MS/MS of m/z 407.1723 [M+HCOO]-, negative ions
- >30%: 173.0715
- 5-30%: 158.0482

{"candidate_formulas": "C21H22N4O2 (-0.5 ppm), C14H27F4N2O2P (-1.5 ppm), C16H22F4N4O (+3.1 ppm), C16H30F4S2 (+4.4 ppm); 32 CHNOPSFCl formulas within 5 ppm", "formula": "C21H22N4O2", "fragments": "173.0715 C10H9N2O-, 158.0482 C9H6N2O-", "smiles": "Cn1c(=O)ccc2ccc(NC(=O)NCCN3CCc4ccccc43)cc21", "instrument": "Orbitrap ID-X", "collision_energy": "NCE 60%"}
